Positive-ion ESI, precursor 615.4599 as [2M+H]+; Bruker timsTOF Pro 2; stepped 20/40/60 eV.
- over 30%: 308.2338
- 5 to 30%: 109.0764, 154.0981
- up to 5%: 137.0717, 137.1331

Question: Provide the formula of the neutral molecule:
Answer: C17H29N3O2
Question: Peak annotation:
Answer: 308.2338 C17H30N3O2+; 154.0981 C7H12N3O+; 137.0717 C7H9N2O+; 109.0764 C6H9N2+
Question: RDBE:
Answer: 5
Question: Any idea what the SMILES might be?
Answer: Cc1n[nH]c(C)c1CC(=O)NC1(CO)CC(C)CC(C)(C)C1
Question: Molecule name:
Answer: 2-(3,5-dimethyl-1H-pyrazol-4-yl)-N-[1-(hydroxymethyl)-3,3,5-trimethylcyclohexyl]acetamide
